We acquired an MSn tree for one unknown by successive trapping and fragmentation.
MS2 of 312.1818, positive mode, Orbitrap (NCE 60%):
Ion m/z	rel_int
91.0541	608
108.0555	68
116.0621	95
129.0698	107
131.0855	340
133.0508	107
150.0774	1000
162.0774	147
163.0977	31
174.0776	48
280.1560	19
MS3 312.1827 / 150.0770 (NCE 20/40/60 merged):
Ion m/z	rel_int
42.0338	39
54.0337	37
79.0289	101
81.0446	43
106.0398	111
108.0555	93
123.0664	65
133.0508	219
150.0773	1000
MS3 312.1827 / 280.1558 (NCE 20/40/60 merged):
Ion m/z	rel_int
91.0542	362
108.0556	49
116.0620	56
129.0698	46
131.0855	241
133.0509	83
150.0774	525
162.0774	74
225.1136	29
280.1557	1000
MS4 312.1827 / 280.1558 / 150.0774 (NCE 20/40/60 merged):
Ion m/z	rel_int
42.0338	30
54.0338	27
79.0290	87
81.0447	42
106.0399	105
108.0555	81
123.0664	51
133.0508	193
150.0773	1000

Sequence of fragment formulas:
C17H22N5O+, minus C11H14O gives C6H8N5+
C17H22N5O+, minus CH4O gives C16H18N5+, minus C10H10 gives C6H8N5+
1. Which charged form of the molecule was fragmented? [M+H]+
2. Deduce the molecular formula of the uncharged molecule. C17H21N5O
3. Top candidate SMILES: CCC(CNc1ncnc2c1ncn2C)(OC)c1ccccc1
